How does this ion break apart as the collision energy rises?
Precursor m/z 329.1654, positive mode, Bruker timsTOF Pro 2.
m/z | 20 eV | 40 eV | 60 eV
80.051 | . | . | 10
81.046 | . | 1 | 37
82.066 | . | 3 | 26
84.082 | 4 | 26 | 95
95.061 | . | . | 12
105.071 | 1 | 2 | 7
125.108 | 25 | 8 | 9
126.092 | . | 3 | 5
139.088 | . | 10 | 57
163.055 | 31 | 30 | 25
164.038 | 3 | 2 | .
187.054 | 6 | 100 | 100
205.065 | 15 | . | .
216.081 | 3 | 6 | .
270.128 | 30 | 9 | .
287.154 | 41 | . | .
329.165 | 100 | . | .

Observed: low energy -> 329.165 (C14H25N4O3S+) base peak; high energy -> 187.054 (C7H11N2O2S+) base peak.
Question: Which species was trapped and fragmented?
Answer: [M+H]+
Question: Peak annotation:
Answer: 287.154 C12H23N4O2S+, 270.128 C12H20N3O2S+, 205.065 C7H13N2O3S+, 187.054 C7H11N2O2S+, 139.088 C7H11N2O+, 125.108 C7H13N2+, 95.061 C5H7N2+, 84.082 C5H10N+
Question: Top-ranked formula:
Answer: C14H24N4O3S
Question: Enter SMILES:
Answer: C1CC(NC(C)=O)CN(S(=O)(=O)c2cn[nH]c2C(C)(C)C)C1
Question: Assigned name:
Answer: N-{1-[(5-tert-butyl-1H-pyrazol-4-yl)sulfonyl]piperidin-3-yl}acetamide
